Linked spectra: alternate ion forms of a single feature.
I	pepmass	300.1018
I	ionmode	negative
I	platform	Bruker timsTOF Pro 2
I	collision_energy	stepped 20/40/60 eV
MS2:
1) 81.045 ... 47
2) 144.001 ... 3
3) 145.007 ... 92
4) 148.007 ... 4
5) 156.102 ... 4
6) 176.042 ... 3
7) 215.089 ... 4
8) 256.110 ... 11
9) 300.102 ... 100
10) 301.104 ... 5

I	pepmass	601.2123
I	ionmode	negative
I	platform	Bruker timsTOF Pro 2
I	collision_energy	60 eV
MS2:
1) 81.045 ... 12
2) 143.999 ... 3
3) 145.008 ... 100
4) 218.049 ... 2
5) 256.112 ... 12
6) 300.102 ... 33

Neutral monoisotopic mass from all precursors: 301.1091 from 300.1018 as [M-H]-, 301.1098 from 601.2123 as [2M-H]-.
- Formula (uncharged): C12H19N3O4S
- Which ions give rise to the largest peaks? from the [2M-H]- precursor, 300.102 C12H18N3O4S-, 256.112 C11H18N3O2S-, 145.008 C4H5N2O2S-, 81.045 C4H5N2-
- Tentative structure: Cc1[nH]ncc1S(=O)(=O)N1CCCCCCC1C(=O)O
- Chemical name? 1-[(5-methyl-1H-pyrazol-4-yl)sulfonyl]azocane-2-carboxylic acid
